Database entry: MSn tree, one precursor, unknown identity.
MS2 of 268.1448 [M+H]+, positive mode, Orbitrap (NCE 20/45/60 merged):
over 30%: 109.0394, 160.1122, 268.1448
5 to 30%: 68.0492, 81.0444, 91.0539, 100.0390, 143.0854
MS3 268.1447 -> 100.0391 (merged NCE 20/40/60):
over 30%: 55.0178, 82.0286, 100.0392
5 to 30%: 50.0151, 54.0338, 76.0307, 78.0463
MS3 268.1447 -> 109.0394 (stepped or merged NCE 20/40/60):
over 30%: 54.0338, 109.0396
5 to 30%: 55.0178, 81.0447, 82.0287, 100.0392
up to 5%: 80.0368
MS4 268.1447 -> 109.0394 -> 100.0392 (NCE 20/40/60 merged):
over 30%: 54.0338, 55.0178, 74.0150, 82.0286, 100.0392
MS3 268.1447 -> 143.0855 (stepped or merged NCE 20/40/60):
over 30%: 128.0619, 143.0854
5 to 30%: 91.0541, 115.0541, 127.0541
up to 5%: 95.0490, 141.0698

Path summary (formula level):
C16H18N3O+ -(C11H13N)-> C5H5N2O+
C16H18N3O+ -(C5H7N3O)-> C11H11+
{"formula": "C16H17N3O", "smiles": "c1(CC2CCN(C(=O)c3ccnnc3)C2)ccccc1", "name": "4-(3-benzylpyrrolidine-1-carbonyl)pyridazine"}
